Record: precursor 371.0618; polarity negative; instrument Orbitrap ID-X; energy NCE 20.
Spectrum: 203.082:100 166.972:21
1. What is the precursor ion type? [M-H]-
2. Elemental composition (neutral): C19H17ClN2O2S
3. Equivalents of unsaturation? 12
4. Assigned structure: CC(C)NC(=O)c1cccc(NC(=O)c2sc3ccccc3c2Cl)c1
